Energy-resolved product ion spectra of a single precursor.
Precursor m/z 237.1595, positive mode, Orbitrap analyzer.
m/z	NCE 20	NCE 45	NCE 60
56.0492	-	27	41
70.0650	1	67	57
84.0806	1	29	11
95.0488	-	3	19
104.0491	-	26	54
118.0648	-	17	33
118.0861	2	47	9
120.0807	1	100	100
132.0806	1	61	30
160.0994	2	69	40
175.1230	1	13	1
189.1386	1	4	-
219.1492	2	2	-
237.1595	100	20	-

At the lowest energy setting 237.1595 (C13H21N2O2+) is the base peak; at the highest, 120.0807 (C8H10N+) is.
Adduct: [M+H]+
Fragments: 175.1230 C11H15N2+, 160.0994 C10H12N2+, 132.0806 C9H10N+, 120.0807 C8H10N+, 118.0861 C5H12NO2+, 118.0648 C8H8N+, 104.0491 C7H6N+, 95.0488 C6H7O+
Formula: C13H20N2O2
Smiles: OCC(O)CN1CCN(c2ccccc2)CC1
